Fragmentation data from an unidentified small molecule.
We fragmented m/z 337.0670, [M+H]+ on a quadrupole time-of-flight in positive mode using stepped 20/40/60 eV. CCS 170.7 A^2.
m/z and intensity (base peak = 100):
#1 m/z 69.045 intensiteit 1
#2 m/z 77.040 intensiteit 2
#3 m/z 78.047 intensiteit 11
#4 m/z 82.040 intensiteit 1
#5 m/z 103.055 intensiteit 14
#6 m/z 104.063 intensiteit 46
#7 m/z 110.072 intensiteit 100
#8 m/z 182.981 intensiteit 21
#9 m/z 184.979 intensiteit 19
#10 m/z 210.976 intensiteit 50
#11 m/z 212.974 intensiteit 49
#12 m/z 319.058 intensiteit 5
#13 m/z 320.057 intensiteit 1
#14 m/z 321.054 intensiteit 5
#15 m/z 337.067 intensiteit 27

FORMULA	C14H17BrN4O
GROUPS	amide; benzene ring; aryl bromide
SMILES	Cc1cc(C)c(Br)c(C(=O)NCCc2nncn2C)c1
NAME	2-bromo-3,5-dimethyl-N-[2-(4-methyl-4H-1,2,4-triazol-3-yl)ethyl]benzamide
